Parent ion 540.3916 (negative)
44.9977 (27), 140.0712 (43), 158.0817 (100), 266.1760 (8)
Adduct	[M+HCOO]-
Candidate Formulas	C26H54FNO6 (-0.2 ppm), C30H49N5O (-0.6 ppm), C29H53NO5 (+2.1 ppm), C27H55F2NO2S (+2.5 ppm); 14 CHNOPSFCl formulas within 5 ppm
Formula	C29H53NO5
Class	Organic acids and derivatives > Carboxylic acids and derivatives > Amino acids, peptides, and analogues
Name	orlistat
Smiles	C(CCCCCCCCC)CC(CC1OC(=O)C1CCCCCC)OC(=O)C(CC(C)C)NC=O
Instrument	Orbitrap ID-X
Collision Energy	stepped or merged NCE 15/20/60
